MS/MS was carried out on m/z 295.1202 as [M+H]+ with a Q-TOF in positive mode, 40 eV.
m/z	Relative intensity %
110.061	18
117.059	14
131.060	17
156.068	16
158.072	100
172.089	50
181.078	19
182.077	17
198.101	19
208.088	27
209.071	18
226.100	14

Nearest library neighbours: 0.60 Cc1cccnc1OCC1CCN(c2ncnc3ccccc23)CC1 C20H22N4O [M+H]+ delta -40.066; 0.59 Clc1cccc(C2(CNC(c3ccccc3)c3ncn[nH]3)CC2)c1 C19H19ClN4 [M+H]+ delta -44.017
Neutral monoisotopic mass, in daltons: 294.1117
Formula: C16H14N4O2
Give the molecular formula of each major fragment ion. 172.089 C10H10N3+; 158.072 C9H8N3+; 117.059 C8H7N+; 110.061 C6H8NO+
Report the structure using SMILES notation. c1(-c2noc(Cc3c(C)noc3C)n2)ccc2[nH]ccc2c1
